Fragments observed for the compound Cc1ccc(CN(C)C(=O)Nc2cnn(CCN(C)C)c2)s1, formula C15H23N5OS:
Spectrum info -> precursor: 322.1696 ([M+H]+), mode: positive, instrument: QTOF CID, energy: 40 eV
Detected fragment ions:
181.109:7 111.027:77 77.039:3 72.081:100 70.065:7
CCS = 182.5
